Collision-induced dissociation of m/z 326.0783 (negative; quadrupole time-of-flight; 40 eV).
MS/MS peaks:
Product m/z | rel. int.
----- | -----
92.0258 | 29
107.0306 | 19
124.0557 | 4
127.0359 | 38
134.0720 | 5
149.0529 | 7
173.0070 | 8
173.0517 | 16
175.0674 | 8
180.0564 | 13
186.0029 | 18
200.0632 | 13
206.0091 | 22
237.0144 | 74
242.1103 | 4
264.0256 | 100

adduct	[M-H]-
formula	C14H15F2N3O2S
smiles	Cc1cc(S(=O)(=O)NC2CC(C)n3ccnc32)c(F)cc1F
